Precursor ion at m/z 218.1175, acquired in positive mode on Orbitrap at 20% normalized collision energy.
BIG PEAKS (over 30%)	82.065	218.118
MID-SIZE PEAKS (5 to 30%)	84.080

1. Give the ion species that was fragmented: [M+H]+
2. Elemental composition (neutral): C13H15NO2
3. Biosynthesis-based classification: Alkaloids > Lysine alkaloids > Quinolizidine alkaloids
4. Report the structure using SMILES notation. O=C1C=C2C=CC3CC2(O1)C1CCCCN31
